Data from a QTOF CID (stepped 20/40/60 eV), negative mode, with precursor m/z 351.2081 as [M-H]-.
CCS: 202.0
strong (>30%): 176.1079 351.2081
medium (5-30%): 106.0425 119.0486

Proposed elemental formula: C22H28N2O2. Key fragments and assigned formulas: 176.1079 C11H14NO-; 119.0486 C8H7O-; 106.0425 C7H6O-. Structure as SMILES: CC(CCc1ccccc1)NC(=O)N1CCC(c2ccc(O)cc2)CC1.
